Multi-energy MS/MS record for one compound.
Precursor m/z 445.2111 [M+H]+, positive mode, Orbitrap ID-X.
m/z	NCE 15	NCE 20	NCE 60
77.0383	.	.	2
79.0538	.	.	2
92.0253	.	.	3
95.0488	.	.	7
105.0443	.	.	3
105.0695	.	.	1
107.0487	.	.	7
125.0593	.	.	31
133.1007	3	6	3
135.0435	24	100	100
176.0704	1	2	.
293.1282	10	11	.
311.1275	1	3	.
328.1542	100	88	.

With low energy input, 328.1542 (C19H22NO4+) is the prominent product ion; with high energy input, 135.0435 (C8H7O2+) is.
FORMULA	C27H28N2O4
SMILES	CCOc1ccc(C(CNC(=O)c2cccc(OC)c2)c2c[nH]c3ccccc23)cc1OC
